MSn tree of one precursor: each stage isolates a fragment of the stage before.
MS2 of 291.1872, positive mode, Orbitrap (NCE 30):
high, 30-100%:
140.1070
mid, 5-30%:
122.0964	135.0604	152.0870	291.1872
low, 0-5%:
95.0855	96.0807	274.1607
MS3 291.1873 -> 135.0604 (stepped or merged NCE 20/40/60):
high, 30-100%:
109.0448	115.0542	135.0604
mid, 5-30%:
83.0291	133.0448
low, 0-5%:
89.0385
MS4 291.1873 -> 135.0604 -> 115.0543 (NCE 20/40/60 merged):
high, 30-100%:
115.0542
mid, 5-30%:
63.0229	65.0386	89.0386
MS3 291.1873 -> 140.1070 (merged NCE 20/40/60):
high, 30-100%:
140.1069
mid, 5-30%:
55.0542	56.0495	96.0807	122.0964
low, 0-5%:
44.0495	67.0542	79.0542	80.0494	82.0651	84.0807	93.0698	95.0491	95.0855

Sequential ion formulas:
C17H24FN2O+ -(C8H16N2O)-> C9H8F+ -(FH)-> C9H7+
C17H24FN2O+ -(C9H10FN)-> C8H14NO+
Q: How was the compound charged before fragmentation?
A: [M+H]+
Q: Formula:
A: C17H23FN2O
Q: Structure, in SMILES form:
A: O=C(CCC1CCNCC1)NC1CC1c1cccc(F)c1
